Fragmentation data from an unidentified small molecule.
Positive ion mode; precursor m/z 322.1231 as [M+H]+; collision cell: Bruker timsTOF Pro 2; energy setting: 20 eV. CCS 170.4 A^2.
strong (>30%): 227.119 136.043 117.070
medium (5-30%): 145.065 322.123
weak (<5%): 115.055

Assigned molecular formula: C15H19N3O3S. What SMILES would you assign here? CC(C)(NS(C)(=O)=O)c1noc(C2(c3ccccc3)CC2)n1.
